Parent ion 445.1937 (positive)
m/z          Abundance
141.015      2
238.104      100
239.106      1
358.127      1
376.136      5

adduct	[M+H]+
formula	C24H26F2N2O4
precursor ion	C24H27F2N2O4+
fragments	238.104 C13H14F2NO+
smiles	O=C(c1ccc(OCC2CCCN(C(=O)c3ccc(F)c(F)c3)C2)cc1)N1CCOCC1
name	4-(4-{[1-(3,4-difluorobenzoyl)piperidin-3-yl]methoxy}benzoyl)morpholine
instrument	Orbitrap ID-X
collision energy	30% (normalized)
